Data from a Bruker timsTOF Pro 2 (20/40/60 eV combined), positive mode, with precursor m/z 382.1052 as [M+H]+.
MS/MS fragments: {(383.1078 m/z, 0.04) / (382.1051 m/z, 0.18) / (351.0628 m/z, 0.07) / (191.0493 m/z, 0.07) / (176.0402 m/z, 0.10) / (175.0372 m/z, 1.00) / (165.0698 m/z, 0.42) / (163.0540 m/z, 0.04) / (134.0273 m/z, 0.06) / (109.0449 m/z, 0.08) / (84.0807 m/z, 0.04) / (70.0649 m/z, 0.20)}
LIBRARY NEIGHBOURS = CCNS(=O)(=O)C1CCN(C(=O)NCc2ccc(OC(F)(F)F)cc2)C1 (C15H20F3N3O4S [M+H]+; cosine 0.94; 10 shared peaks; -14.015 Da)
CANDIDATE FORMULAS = C14H24ClF4NS2 (+1.2 ppm), C14H18F3N3O4S (+2.4 ppm), C12H20F4NO6P (+3.9 ppm), C11H20ClF4N5OS (-8.9 ppm); 144 CHNOPSFCl formulas within 10 ppm
FORMULA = C14H18F3N3O4S
SMILES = CNS(=O)(=O)C1CCN(C(=O)NCc2ccc(OC(F)(F)F)cc2)C1
